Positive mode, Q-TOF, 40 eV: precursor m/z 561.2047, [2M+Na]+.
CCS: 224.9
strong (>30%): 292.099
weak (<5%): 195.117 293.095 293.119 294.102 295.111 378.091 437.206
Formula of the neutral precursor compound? C13H19NO3S.
